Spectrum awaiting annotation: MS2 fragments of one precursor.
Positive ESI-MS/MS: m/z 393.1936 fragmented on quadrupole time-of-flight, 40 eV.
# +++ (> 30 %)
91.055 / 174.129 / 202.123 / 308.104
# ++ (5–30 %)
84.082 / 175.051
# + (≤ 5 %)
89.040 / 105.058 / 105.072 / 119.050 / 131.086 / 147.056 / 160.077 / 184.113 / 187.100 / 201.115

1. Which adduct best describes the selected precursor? [M+H]+
2. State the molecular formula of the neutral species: C22H24N4O3
3. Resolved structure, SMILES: Cc1cc(C(=O)NCc2ccc(C(=O)N3CCCCC3)cc2)c2c(C)noc2n1
